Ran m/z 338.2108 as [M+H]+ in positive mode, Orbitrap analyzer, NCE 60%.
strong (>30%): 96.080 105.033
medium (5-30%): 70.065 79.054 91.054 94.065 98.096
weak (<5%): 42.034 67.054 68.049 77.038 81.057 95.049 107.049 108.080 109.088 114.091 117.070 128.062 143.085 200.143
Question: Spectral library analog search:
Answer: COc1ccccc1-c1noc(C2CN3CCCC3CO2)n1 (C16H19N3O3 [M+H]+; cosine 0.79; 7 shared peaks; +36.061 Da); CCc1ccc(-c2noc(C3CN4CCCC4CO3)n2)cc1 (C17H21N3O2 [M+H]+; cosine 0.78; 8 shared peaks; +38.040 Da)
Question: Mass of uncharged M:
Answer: 337.2042
Question: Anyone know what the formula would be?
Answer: C22H27NO2
Question: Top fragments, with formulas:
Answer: 105.033 C7H5O+; 98.096 C6H12N+; 96.080 C6H10N+; 91.054 C7H7+; 70.065 C4H8N+
Question: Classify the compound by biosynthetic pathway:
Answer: Alkaloids > Lysine alkaloids
Question: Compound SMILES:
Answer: CN1C(CC(=O)c2ccccc2)CCCC1CC(O)c1ccccc1
Question: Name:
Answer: lobeline
